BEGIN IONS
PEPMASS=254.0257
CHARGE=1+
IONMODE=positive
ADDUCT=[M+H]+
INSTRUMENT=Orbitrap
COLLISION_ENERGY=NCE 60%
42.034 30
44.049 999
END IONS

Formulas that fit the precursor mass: C7H4FN7OS (+0.9 ppm), C11H5F2NO4 (-1.0 ppm), C9H8ClN5S (-1.9 ppm), C7H12NO5PS (+4.1 ppm), C5H11Cl2F2N3O2 (-4.8 ppm); 14 CHNOPSFCl formulas within 5 ppm. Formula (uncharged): C9H8ClN5S. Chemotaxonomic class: Organoheterocyclic compounds / Benzothiadiazoles. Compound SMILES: Clc1ccc2nsnc2c1NC1=NCCN1. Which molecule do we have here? tizanidine.
